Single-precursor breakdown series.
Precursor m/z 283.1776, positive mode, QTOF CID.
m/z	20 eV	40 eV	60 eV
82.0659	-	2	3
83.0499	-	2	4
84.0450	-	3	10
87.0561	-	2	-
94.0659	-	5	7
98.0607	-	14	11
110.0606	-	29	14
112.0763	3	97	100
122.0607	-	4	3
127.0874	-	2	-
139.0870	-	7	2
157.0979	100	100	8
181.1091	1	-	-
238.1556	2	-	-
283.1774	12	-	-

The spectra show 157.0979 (C7H13N2O2+) as the strongest signal at low energy, with 112.0763 (C6H10NO+) taking its place at high energy.
ADDUCT: [M+H]+
FRAGMENTS: 157.0979 C7H13N2O2+; 112.0763 C6H10NO+; 110.0606 C6H8NO+; 98.0607 C5H8NO+; 84.0450 C4H6NO+
FORMULA: C13H22N4O3
SMILES: C(CCC)c1nc(CN2CCC(O)(C(N)=O)CC2)no1
